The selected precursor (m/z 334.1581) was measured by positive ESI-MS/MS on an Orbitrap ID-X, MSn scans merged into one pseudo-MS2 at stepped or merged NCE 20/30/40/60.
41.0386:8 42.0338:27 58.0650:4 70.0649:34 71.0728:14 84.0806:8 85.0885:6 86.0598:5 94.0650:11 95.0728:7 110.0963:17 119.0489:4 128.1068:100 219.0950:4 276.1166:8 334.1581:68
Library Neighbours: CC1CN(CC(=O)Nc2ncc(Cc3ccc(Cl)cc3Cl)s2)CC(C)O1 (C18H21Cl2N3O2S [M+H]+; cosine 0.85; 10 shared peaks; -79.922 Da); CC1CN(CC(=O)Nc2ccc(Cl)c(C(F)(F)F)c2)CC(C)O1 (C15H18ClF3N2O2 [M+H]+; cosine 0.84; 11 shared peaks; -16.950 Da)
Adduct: [M+H]+
Candidate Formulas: C17H23N3O2S (-0.8 ppm), C14H27ClF3NS (+1.0 ppm), C17H20F5N (-2.3 ppm), C14H21F2N3O4 (+2.4 ppm), C12H26F2NO5P (-2.5 ppm); 23 CHNOPSFCl formulas within 5 ppm
Formula: C17H23N3O2S
Smiles: CC1CN(CC(=O)Nc2sc3c(c2C#N)CCCC3)CC(C)O1
